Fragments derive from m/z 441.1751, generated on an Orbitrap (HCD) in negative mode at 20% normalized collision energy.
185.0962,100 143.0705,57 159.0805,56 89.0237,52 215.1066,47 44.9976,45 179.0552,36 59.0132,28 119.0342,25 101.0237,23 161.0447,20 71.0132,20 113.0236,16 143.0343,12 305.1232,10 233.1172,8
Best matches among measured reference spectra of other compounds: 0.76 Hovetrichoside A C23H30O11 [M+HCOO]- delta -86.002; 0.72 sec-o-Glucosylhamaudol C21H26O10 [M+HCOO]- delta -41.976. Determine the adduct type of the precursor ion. [M+HCOO]-. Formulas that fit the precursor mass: C9H21F5N10O2 (0.0 ppm), C17H34ClN2O2PS (+0.5 ppm), C20H28O8 (-3.8 ppm); 51 CHNOPSFCl formulas within 5 ppm. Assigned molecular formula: C20H28O8. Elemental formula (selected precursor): C21H29O10-. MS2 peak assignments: 215.1066 C14H15O2-, 185.0962 C13H13O-, 179.0552 C6H11O6-, 159.0805 C11H11O-, 143.0705 C7H11O3-, 89.0237 C3H5O3-, 59.0132 C2H3O2-, 44.9976 CHO2-. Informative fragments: 59.0132 = acetate or sugar cross-ring ion. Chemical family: Lipids and lipid-like molecules > Fatty Acyls. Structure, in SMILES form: CC=CC#CC#CC(O)C(C=CCCCO)OC1OC(CO)C(O)C(O)C1O. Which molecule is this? Lobetyolin. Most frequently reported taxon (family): Campanulaceae.
